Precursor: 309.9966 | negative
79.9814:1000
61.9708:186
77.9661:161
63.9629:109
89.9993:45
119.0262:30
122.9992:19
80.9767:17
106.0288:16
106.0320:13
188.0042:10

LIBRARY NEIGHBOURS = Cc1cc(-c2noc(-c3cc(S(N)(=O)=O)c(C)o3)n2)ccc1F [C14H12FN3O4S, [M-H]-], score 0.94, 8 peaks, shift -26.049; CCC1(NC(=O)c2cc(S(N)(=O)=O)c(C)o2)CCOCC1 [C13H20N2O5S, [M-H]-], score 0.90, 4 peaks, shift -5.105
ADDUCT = [M-H]-
FORMULA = C11H9N3O4S2
FRAGMENTS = 119.0262 C6H3N2O-; 79.9814 H2NO2S-; 77.9661 NO2S-; 63.9629 O2S-; 61.9708 NOS-
SMILES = Cc1oc(-c2nc(-c3ccsc3)no2)cc1S(N)(=O)=O
INSTRUMENT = Bruker timsTOF Pro 2
COLLISION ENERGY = 60 eV
CCS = 173.4
